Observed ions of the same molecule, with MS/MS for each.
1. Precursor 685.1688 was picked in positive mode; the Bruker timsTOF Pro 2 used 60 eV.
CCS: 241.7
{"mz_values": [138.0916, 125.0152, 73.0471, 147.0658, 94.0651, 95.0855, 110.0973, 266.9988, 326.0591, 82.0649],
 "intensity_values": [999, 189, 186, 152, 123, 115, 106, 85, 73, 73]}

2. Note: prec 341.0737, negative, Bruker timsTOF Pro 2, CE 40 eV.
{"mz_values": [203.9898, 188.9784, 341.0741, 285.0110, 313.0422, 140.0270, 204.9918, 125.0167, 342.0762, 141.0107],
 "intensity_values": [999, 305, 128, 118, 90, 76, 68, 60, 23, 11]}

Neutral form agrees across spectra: 342.0808 from 685.1688 as [2M+H]+, 342.0810 from 341.0737 as [M-H]-.
Q: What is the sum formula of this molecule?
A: C15H19ClN2O3S
Q: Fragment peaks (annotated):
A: from the [2M+H]+ precursor, 138.0916 C8H12NO+, 125.0152 C7H6Cl+, 110.0973 C7H12N+, 95.0855 C7H11+, 94.0651 C6H8N+
Q: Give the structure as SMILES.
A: Cc1c(Cl)cccc1S(=O)(=O)NC1CCC(=O)NC12CCC2
Q: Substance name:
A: 3-chloro-2-methyl-N-{6-oxo-5-azaspiro[3.5]nonan-9-yl}benzene-1-sulfonamide
